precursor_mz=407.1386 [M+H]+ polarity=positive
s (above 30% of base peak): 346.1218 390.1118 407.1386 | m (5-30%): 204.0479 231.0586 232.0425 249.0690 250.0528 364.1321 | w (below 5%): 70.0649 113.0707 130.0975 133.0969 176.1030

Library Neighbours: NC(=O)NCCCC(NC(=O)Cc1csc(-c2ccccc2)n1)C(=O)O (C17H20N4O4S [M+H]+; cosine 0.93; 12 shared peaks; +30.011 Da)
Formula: C18H22N4O5S
Fragments: 390.1118 C18H20N3O5S+, 346.1218 C17H20N3O3S+, 232.0425 C12H10NO2S+
Smiles: COc1ccccc1-c1nc(CC(=O)NC(CCCNC(N)=O)C(=O)O)cs1
Instrument: Orbitrap ID-X
Collision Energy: 20% (normalized)
